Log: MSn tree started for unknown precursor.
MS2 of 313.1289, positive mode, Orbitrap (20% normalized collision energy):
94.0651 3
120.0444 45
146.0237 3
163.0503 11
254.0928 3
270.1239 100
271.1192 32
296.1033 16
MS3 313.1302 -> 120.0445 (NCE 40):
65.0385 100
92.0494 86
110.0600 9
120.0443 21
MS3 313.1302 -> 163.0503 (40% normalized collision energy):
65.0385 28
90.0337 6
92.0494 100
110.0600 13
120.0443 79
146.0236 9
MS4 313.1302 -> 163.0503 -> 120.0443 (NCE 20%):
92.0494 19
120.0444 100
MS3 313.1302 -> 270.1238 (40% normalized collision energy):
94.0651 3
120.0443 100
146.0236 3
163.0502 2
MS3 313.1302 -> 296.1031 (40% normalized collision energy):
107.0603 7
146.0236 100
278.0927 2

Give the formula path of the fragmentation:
C16H17N4O3+ -(C9H11N3O2)-> C7H6NO+
C16H17N4O3+ -(C8H10N2O)-> C8H7N2O2+ -(CHNO)-> C7H6NO+
C16H17N4O3+ -(CHNO)-> C15H16N3O2+
C16H17N4O3+ -(H3N)-> C16H14N3O3+
{"adduct": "[M+H]+", "formula": "C16H16N4O3", "smiles": "c1(NC(N)=O)ccc(C(=O)Nc2ccc(NC(C)=O)cc2)cc1"}
